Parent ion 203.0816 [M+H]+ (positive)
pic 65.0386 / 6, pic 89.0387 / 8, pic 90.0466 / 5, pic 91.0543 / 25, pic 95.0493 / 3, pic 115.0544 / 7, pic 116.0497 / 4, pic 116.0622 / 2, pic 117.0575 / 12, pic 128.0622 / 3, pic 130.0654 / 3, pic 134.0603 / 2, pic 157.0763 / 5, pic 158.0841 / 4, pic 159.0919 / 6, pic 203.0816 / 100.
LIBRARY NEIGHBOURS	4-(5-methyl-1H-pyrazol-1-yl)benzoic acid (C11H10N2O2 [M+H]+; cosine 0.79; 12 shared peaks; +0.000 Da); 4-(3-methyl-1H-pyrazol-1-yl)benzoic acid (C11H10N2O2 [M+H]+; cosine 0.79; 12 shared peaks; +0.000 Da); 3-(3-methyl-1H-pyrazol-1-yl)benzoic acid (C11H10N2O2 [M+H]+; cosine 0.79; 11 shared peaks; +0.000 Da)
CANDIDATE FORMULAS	C11H10N2O2 (+0.5 ppm), C6H13F3N2S (-4.1 ppm), C6H11ClN6 (+4.7 ppm); 4 CHNOPSFCl formulas within 5 ppm
FORMULA	C11H10N2O2
FRAGMENTS	159.0919 C10H11N2+, 158.0841 C10H10N2+, 157.0763 C10H9N2+
GROUPS	carboxylic acid, benzene ring
SMILES	Cc1nnc2ccc(C(=O)O)cc2c1C
INSTRUMENT	Orbitrap ID-X
COLLISION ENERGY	merged NCE 20/60/75
